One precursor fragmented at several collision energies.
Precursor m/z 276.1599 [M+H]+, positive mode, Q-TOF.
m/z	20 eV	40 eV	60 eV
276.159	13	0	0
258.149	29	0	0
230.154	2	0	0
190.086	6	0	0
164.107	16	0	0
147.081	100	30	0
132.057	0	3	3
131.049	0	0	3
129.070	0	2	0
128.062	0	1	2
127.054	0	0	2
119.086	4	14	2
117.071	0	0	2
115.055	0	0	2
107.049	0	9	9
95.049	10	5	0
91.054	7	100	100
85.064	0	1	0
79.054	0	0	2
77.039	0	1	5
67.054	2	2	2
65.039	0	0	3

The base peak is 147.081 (C10H11O+) when the collision energy is low and 91.054 (C7H7+) when it is high.
1. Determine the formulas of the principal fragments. 258.149 C16H20NO2+, 164.107 C10H14NO+, 147.081 C10H11O+, 119.086 C9H11+, 91.054 C7H7+
2. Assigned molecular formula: C16H21NO3
3. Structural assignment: CC(NC(=O)C1(O)CCCC1)C1COc2ccccc21
4. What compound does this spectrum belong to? N-[1-(2,3-dihydro-1-benzofuran-3-yl)ethyl]-1-hydroxycyclopentane-1-carboxamide
